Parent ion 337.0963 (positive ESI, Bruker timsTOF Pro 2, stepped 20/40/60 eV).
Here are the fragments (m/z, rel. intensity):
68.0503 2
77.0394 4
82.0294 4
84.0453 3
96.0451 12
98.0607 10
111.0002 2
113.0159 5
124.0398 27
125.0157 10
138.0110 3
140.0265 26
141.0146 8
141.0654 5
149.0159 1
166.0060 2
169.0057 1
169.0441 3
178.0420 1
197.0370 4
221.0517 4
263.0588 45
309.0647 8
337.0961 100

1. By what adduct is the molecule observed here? [M+H]+
2. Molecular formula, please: C16H17ClN2O4
3. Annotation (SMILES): Cc1nc(C)c(C(=O)NC(C(=O)OCC)c2ccc(Cl)cc2)o1
